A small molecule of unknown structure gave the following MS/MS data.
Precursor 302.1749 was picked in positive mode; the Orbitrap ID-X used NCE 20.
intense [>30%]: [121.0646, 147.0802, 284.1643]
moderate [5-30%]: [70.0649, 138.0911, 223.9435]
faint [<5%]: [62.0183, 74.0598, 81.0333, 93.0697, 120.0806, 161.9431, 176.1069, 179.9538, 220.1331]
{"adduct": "[M+H]+", "formula": "C18H23NO3", "smiles": "CC(O)(CNC(=O)CCCc1ccccc1)Cc1ccco1"}
